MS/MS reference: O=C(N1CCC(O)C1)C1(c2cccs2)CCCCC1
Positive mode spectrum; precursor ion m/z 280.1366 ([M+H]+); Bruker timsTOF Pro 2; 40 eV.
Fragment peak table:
{(70.066 2.2) "C4H8N+";(81.070 10.9) "C6H9+";(86.024 4.2) "C3H4NO2+";(97.011 100.0) "C5H5S+";(99.007 4.7);(109.065 2.7) "C7H9O+";(114.056 13.2) "C5H8NO2+";(123.027 5.1) "C7H7S+";(165.074 20.6) "C10H13S+"}
CCS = 160.8
